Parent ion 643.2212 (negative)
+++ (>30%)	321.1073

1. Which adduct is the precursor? [2M-H]-
2. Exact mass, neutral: 322.1140
3. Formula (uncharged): C13H17F3N2O4
4. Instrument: Bruker timsTOF Pro 2
5. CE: 20 eV
6. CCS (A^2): 233.4
